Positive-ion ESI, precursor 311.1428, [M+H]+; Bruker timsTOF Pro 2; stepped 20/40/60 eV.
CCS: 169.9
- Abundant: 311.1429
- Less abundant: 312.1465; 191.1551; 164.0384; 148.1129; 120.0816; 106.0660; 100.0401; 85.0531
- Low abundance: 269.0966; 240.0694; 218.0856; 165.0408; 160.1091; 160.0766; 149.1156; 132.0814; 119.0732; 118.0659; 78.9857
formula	C15H22N2O3S
groups	amide; aniline nitrogen; benzene ring; piperazine
smiles	N1(C(=O)CS(C)(=O)=O)CCN(c2ccccc2)CC1CC
